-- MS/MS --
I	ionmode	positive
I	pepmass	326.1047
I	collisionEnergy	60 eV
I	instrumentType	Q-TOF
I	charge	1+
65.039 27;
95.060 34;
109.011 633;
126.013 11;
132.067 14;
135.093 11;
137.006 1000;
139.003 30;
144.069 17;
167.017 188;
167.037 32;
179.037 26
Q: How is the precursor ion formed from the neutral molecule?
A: [M+H]+
Q: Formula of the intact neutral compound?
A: C15H19NO5S
Q: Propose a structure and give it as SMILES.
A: O=C(NC(C(=O)O)C1CCCOC1)c1cc2c(s1)CCOC2
